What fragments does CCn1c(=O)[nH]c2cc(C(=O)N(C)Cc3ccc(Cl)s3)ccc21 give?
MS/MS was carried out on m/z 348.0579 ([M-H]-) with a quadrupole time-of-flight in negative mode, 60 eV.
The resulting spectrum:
M/Z = 132.0331; 160.0629; 188.0468; 216.0784; 187.0386; 131.0247; 172.0524; 145.0395; 186.0660; 117.0445; 190.0628; 268.0193; 124.0228
height = 100; 85; 65; 16; 14; 12; 9; 5; 5; 4; 4; 2; 2
assignment = -; -; C9H6N3O2-; C11H10N3O2-; C9H5N3O2-; C7H3N2O-; C9H6N3O-; C8H5N2O-; C10H8N3O-; C7H5N2-; C9H8N3O2-; C13H6N3O2S-; C6H6NS-
